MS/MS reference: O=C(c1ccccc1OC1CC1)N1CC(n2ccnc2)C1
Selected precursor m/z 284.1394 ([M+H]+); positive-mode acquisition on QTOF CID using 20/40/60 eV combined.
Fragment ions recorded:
77.040 15
79.055 4
91.055 5
103.055 4
105.035 11
105.071 20
115.055 26
117.071 5
133.029 50
133.066 28
143.050 7
161.061 100
164.119 4
284.140 44
